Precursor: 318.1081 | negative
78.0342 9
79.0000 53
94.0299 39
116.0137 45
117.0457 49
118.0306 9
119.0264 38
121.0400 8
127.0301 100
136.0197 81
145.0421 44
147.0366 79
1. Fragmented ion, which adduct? [M-H]-
2. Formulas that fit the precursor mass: C13H16F3N3O3 (+3.1 ppm), C10H23ClFN3O3S (+6.6 ppm), C13H19ClF5N (+8.6 ppm); 48 CHNOPSFCl formulas within 10 ppm
3. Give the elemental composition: C13H16F3N3O3
4. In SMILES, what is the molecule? O=C(NCc1cccnc1OCC(F)(F)F)C1CC(O)CN1
5. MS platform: Bruker timsTOF Pro 2
6. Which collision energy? 60 eV
7. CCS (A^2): 172.4
